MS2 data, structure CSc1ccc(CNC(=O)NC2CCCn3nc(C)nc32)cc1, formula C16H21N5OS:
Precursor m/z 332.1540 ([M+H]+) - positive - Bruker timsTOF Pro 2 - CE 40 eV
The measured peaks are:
> 68.050 3 [C4H6N+]
> 122.019 10 [C7H6S+]
> 136.087 100 [C7H10N3+]
> 137.042 80 [C8H9S+]
> 153.114 6 [C7H13N4+]
> 179.093 2 [C8H11N4O+]
Collision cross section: 178.5
